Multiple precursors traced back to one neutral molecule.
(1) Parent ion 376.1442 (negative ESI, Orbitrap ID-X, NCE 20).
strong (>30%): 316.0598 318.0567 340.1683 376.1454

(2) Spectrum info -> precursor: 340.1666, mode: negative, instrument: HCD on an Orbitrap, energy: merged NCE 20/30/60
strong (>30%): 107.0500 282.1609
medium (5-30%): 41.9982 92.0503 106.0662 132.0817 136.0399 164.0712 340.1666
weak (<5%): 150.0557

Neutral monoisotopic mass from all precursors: 341.1748 from 376.1442 as [M+Cl]-, 341.1739 from 340.1666 as [M-H]-.
Chemical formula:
C19H23N3O3
Assign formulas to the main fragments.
from the [M-H]- precursor, 282.1609 C17H20N3O-; 132.0817 C9H10N-; 107.0500 C7H7O-; 92.0503 C6H6N-; 41.9982 CNO-
Any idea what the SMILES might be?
Cc1cccc(OCC(=O)NCCCNC(=O)c2ccc(C)nc2)c1
